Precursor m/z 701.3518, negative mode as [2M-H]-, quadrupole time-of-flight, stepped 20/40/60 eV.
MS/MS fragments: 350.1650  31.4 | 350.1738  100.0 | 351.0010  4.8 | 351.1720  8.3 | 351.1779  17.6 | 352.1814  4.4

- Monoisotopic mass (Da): 351.1808
- Chemical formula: C18H21N7O
- Give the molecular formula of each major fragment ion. 350.1738 C18H20N7O-
